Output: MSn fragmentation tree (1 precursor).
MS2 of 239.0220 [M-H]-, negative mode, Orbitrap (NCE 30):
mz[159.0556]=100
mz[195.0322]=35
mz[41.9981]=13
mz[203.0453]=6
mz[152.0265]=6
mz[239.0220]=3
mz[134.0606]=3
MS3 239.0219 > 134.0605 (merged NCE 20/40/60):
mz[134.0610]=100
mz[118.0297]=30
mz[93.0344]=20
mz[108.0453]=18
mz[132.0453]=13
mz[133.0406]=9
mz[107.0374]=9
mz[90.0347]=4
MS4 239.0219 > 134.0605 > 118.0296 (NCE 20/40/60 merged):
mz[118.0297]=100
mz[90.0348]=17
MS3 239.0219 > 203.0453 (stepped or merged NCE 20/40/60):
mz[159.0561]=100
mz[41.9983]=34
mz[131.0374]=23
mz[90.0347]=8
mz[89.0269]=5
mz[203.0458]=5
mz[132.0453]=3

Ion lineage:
C10H8ClN2O3- -(C2ClNO2)-> C8H8NO- -(CH4)-> C7H4NO-
C10H8ClN2O3- -(ClH)-> C10H7N2O3-
Formula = C10H9ClN2O3
Smiles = O=C(O)c1ccc(Cl)c(N2CCNC2=O)c1
